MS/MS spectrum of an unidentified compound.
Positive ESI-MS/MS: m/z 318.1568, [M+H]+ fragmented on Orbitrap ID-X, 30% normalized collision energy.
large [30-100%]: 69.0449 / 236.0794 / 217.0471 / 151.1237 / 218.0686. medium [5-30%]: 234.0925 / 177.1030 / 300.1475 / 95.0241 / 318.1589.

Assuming [M+H]+, subtracting the adduct gives 318.1568 - 1.0073 = 317.1495 Da for the neutral.
Within 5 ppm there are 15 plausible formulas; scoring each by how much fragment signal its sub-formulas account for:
C8H25ClN7O2P -0.2 ppm, 49%
C15H19N5O3 +2.3 ppm, 76%
C13H21F2N5S +3.0 ppm, 55%
C11H23F3N3O2P +4.8 ppm, 55%
m/z 177.1030 unexplained by C13H21F2N5S; explained by C15H19N5O3 as C10H13N2O+.
Fragment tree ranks C15H19N5O3 first (+2.3 ppm, RDBE 9).
Assign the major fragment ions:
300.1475 C15H18N5O2+, loss of water (H2O)
236.0794 C9H10N5O3+, loss of C6H10
177.1030 C10H13N2O+, loss of C5H7N3O2
151.1237 C9H15N2+, loss of C6H5N3O3
95.0241 C4H3N2O+, loss of C11H17N3O2
69.0449 C3H5N2+, loss of C12H15N3O3
Product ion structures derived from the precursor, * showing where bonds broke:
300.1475 *C(=O)Cn1ccc(NC(=O)c2cnn(C3CCCCC3)c2)n1
236.0794 *n1cc(C(=O)Nc2ccn(CC(=O)O)n2)cn1
177.1030 *C(=O)c1cnn(C2CCCCC2)c1
151.1237 *c1cnn(C2CCCCC2)c1
Formula C15H19N5O3 - structure O=C(O)Cn1ccc(NC(=O)c2cnn(C3CCCCC3)c2)n1.
Positional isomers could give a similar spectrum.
